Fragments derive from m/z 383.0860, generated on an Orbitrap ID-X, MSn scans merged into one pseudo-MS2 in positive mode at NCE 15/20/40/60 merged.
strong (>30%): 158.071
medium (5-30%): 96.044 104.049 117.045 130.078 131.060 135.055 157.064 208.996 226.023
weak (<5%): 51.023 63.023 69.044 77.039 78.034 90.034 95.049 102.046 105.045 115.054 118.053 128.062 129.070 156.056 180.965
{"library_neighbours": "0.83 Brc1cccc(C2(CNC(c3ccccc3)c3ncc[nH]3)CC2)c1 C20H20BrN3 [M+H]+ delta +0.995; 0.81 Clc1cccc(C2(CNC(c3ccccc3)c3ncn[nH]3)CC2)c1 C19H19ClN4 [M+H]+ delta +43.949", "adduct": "[M+H]+", "formula": "C19H19BrN4", "fragments": "226.023 C10H13BrN+, 208.996 C10H10Br+, 158.071 C9H8N3+, 157.064 C9H7N3+, 131.060 C8H7N2+, 130.078 C10H10+, 117.045 C7H5N2+, 104.049 C7H6N+", "smiles": "c1(C2(CNC(c3cccnc3)c3ncc[nH]3)CC2)cccc(Br)c1"}
